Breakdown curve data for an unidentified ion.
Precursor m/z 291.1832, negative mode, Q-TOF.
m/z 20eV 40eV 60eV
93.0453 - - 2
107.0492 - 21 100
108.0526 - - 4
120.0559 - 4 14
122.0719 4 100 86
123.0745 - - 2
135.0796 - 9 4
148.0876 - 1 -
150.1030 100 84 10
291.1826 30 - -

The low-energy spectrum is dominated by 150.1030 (C8H12N3-), the high-energy spectrum by 107.0492 (C7H7O-).
- What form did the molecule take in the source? [M-H]-
- MS2 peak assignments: 150.1030 C8H12N3-; 122.0719 C6H8N3-; 120.0559 C6H6N3-; 107.0492 C7H7O-
- Molecular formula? C15H24N4O2
- Identify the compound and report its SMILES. Cn1nc(C2CCC2)cc1NC(=O)NC1(C)CCOCC1
